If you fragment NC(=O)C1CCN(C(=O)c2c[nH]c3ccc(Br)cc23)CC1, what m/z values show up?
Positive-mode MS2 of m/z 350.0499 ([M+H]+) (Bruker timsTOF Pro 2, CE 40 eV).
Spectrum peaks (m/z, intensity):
strong (>30%): 221.956 112.076
medium (5-30%): 143.038 129.103 84.082
weak (<5%): 193.961 94.067
Collision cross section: 174.2
